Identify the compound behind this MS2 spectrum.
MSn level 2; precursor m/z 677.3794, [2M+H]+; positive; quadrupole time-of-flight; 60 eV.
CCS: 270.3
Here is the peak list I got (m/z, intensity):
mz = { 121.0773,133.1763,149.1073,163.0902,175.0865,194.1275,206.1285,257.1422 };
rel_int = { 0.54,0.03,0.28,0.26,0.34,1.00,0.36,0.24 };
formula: C18H22N6O
smiles: Cc1nc(NCC2CCC(=O)N(C)C2c2cnn(C)c2)ccc1C#N
